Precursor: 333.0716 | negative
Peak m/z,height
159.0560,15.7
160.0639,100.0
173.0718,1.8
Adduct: [M-H]-. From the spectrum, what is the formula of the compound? C16H15FN2O3S. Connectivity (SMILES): CN1C(=O)Cc2cc(NS(=O)(=O)Cc3ccc(F)cc3)ccc21. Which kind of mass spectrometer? Orbitrap ID-X. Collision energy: 60% (normalized).
